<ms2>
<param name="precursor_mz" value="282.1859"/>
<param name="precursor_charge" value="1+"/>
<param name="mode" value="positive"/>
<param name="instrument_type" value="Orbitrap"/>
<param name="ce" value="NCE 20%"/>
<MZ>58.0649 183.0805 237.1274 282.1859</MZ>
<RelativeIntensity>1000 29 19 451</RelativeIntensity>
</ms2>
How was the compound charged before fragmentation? [M+H]+. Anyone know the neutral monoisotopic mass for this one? 281.1780. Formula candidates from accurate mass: C11H25ClFN5 (+1.3 ppm), C16H24FNO2 (-1.7 ppm), C19H23NO (+2.3 ppm); 6 CHNOPSFCl formulas within 5 ppm. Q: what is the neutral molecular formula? C19H23NO. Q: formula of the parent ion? C19H24NO+. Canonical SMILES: CN(C)CC1CCOC1(c1ccccc1)c1ccccc1. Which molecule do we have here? Blarcamesine.
